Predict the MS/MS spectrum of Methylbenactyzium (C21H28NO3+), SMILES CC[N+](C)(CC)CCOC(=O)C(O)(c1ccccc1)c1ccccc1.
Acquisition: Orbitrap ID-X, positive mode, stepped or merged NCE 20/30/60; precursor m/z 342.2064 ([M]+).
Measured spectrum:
major (30-100%):
342.206 [C21H28NO3+], 132.138 [C7H18NO+], 105.033 [C7H5O+], 73.028 [C3H5O2+]
moderate (5-30%):
183.080 [C13H11O+], 88.112 [C5H14N+], 72.080 [C4H10N+], 45.033 [C2H5O+]
minor (0-5%):
95.049, 86.096 [C5H12N+]
